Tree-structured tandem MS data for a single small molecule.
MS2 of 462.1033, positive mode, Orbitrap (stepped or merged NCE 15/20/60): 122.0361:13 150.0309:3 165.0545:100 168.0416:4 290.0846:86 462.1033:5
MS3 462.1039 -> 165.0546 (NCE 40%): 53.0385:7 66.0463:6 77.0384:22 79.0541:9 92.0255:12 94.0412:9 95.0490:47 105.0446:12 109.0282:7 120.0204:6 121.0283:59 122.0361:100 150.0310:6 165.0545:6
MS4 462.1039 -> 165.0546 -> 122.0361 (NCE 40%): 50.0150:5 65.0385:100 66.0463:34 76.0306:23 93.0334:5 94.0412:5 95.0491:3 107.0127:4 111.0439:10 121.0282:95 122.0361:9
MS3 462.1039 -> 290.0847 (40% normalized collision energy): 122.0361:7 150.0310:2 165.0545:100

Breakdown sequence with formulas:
C22H24NO6S2+ -(C13H15NO3S2)-> C9H9O3+ -(C2H3O)-> C7H6O2+
C22H24NO6S2+ -(C7H8O3S)-> C15H16NO3S+
adduct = [M+H]+
formula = C22H23NO6S2
smiles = COc1ccc(S(=O)(=O)C(CNC(=O)c2cccc(OC)c2OC)c2cccs2)cc1
